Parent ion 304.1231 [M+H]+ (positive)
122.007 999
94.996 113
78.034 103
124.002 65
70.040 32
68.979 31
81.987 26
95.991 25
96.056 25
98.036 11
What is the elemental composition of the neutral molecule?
C14H17N5OS
Write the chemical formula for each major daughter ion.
122.007 C6H4NS+; 94.996 C5H3S+; 78.034 C5H4N+; 70.040 C2H4N3+
Tentative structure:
s1cc(C#N)cc1CN1CCOC(c2nncn2CC)C1
Proper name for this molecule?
5-{[2-(4-ethyl-4H-1,2,4-triazol-3-yl)morpholin-4-yl]methyl}thiophene-3-carbonitrile
Which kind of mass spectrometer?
Bruker timsTOF Pro 2
Which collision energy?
60 eV
Collision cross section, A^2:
171.6
